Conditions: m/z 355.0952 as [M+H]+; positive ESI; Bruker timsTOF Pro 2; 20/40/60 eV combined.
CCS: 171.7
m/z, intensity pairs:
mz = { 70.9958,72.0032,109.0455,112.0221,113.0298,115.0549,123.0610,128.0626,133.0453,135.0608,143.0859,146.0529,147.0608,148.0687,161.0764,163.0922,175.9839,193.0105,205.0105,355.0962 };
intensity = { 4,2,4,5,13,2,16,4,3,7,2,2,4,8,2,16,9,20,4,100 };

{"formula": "C16H19FN2O2S2", "smiles": "Cc1nc(C)c(S(=O)(=O)N2CCCC2c2ccc(F)cc2C)s1"}
